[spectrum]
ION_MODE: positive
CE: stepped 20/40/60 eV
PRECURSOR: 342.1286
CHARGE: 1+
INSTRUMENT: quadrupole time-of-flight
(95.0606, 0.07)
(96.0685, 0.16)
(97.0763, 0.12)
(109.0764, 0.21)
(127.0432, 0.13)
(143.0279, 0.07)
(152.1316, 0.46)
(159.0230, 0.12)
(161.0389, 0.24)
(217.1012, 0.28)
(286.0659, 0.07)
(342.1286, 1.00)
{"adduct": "[M+H]+", "formula": "C15H20FN3O3S", "smiles": "Cc1nn(CC(C)C)c(C)c1S(=O)(=O)Nc1c(O)cccc1F"}
